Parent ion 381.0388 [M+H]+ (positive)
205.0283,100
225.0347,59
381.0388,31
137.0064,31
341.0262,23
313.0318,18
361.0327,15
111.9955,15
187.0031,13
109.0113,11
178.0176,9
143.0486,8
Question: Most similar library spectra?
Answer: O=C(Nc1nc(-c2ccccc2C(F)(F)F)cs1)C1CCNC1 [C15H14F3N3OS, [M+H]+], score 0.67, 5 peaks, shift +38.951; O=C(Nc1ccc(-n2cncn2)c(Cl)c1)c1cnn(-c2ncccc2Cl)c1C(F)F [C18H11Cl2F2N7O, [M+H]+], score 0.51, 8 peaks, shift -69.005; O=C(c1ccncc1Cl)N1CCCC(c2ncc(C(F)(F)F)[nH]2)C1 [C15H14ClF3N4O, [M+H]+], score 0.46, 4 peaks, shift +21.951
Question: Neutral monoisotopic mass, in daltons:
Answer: 380.0310
Question: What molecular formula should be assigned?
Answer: C16H11ClF2N4OS
Question: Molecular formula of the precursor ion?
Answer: C16H12ClF2N4OS+
Question: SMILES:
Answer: O=C(Nc1ccn(-c2ncccc2Cl)n1)c1ccccc1SC(F)F
Question: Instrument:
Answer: Bruker timsTOF Pro 2
Question: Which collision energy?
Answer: stepped 20/40/60 eV
Question: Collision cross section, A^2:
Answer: 179.5
